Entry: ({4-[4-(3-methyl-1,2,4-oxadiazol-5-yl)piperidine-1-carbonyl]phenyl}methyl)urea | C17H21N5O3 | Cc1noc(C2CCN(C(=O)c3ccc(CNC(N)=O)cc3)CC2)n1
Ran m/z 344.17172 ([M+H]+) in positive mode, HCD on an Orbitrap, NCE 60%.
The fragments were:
[{132.04413, 100} (C8H6NO+), {160.03899, 84} (C9H6NO2+), {89.03826, 25} (C7H5+), {177.06572, 24} (C9H9N2O2+), {104.04914, 14} (C7H6N+), {106.06477, 7} (C7H8N+), {107.04879, 6} (C7H7O+), {79.05389, 5} (C6H7+)]
